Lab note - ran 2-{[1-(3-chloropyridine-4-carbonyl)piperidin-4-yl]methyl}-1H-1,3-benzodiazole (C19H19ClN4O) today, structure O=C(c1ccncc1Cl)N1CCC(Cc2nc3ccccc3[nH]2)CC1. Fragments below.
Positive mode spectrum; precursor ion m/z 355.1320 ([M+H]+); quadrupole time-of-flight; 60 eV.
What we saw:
111.995:100 "C5H3ClN+"
132.068:89 "C8H8N2+"
139.990:74 "C6H3ClNO+"
131.061:45 "C8H7N2+"
84.984:34
145.076:14 "C9H9N2+"
169.077:11 "C11H9N2+"
171.092:11 "C11H11N2+"
76.019:9 "C5H2N+"
183.092:7 "C12H11N2+"
114.011:6 "C5H5ClN+"
199.123:6 "C13H15N2+"
